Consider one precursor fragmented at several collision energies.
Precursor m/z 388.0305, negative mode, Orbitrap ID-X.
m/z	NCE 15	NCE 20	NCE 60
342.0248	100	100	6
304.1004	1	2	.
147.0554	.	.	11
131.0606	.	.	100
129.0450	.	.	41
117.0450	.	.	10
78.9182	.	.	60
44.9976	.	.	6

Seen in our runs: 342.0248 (C16H13BrN3O-) tops the low-energy scan, 131.0606 (C8H7N2-) tops the high-energy scan.
adduct: [M+HCOO]-
fragments: 342.0248 C16H13BrN3O-; 131.0606 C8H7N2-; 129.0450 C8H5N2-; 117.0450 C7H5N2-; 78.9182 Br-
formula: C16H14BrN3O
smiles: O=C(Cc1c[nH]c2ncccc12)NCc1cccc(Br)c1
name: N-[(3-BROMOPHENYL)METHYL]-2-{1H-PYRROLO[2,3-B]PYRIDIN-3-YL}ACETAMIDE
